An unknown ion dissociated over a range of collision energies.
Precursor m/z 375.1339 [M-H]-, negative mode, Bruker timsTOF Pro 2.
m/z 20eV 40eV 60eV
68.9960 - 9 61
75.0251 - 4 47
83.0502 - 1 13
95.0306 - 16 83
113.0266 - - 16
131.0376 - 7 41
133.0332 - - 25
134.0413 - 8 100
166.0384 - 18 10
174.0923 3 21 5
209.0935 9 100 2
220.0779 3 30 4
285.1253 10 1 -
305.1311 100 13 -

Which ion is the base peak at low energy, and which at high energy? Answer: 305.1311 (C16H18FN2O3-) and 134.0413 (C8H5FN-), respectively.
1. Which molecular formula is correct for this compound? C17H20F4N2O3
2. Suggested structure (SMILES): CC(C)C(NC(=O)c1ccccc1F)C(=O)N1CCC(O)(C(F)(F)F)C1
